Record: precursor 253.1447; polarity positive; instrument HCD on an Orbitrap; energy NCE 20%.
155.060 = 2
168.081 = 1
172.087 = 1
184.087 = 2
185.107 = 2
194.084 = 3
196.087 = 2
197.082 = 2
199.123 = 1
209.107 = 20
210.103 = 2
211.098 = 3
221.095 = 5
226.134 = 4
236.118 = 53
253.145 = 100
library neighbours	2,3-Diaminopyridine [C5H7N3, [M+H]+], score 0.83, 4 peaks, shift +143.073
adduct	[M+H]+
formula	C15H16N4
neutral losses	H3N (ammonia) to 236.118; CHN (hydrogen cyanide) to 226.134
smiles	CC1CCN(c2cccc(-n3cccn3)c2C#N)C1
